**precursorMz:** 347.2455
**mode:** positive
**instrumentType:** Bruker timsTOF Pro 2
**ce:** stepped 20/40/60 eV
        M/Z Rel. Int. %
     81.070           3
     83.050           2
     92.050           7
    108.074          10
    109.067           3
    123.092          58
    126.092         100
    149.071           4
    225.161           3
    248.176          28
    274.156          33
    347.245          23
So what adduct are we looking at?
[M+H]+
Formula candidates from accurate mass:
C16H31FN4O3 (+0.6 ppm), C19H30N4O2 (+3.9 ppm), C16H34N4O2S (-5.8 ppm), C14H31ClN8 (+6.4 ppm); 16 CHNOPSFCl formulas within 10 ppm
Composition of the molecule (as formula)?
C19H30N4O2
Give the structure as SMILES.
Cc1ccc(N(C)C(=O)CC2CCCN(C(=O)NCC(C)C)C2)nc1
Common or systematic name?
3-{[methyl(5-methylpyridin-2-yl)carbamoyl]methyl}-N-(2-methylpropyl)piperidine-1-carboxamide
